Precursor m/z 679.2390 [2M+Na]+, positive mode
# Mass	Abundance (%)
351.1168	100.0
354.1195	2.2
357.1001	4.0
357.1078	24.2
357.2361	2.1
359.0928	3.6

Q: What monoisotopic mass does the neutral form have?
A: 328.1257
Q: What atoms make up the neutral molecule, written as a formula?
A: C15H21FN2O3S
Q: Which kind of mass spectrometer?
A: Bruker timsTOF Pro 2
Q: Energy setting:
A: stepped 20/40/60 eV
Q: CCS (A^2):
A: 258.9
